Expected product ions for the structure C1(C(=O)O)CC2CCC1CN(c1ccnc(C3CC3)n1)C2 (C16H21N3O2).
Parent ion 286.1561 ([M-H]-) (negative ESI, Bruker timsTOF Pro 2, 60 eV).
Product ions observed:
Strong (over 30%) at m/z 134.071 [C7H8N3-],148.089 [C8H10N3-],91.030 [C5H3N2-],92.027 [C4H2N3-].
Medium (5 to 30%) at m/z 119.061 [C7H7N2-],133.077 [C8H9N2-].
Weak (up to 5%) at m/z 132.056 [C7H6N3-],119.048 [C8H7O-],94.065 [C6H8N-],186.068,146.074 [C8H8N3-],81.047 [C4H5N2-],67.032,120.046 [C7H6NO-].
